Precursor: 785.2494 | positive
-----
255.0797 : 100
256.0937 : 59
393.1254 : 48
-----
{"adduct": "[2M+H]+", "formula": "C19H21FN2O4S", "fragments": "255.0797 C11H15N2O3S+", "groups": "amide, sulfonamide, benzene ring, morpholine, aryl fluoride", "smiles": "CC(=O)NCc1ccc(S(=O)(=O)N2CCOCC2c2cccc(F)c2)cc1", "instrument": "Bruker timsTOF Pro 2", "collision_energy": "40 eV", "ccs": "261.5"}
